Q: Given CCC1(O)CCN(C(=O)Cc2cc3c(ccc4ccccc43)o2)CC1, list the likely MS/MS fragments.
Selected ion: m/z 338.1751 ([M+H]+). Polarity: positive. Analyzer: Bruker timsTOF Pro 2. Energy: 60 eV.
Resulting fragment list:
#mz,I(rel),ion
70.0657,2,C4H8N+
95.0862,2,C7H11+
96.0811,7,C6H10N+
112.1132,6,C7H14N+
127.0547,3,
151.0547,14,C12H7+
152.0629,86,C12H8+
153.0703,100,C12H9+
155.0859,2,C12H11+
165.0707,10,C13H9+
167.0862,2,C13H11+
181.0654,99,C13H9O+
195.0817,3,
221.0605,15,C15H9O2+
Collision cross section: 180.1
